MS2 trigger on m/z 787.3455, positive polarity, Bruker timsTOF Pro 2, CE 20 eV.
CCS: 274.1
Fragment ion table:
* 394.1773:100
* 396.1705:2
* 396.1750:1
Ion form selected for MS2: [2M+H]+. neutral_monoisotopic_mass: 393.1689. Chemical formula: C22H23N3O4. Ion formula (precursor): C44H47N6O8+. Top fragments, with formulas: 394.1773 C22H24N3O4+.
